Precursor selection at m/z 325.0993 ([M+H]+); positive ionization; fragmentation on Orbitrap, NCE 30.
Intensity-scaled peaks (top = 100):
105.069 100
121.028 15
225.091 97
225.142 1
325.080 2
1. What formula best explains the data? C18H16N2O2S
2. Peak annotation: 225.091 C15H13O2+; 121.028 C7H5O2+; 105.069 C8H9+
3. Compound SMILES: c1cc(C(=O)Nc2nccs2)ccc1OCCc1ccccc1
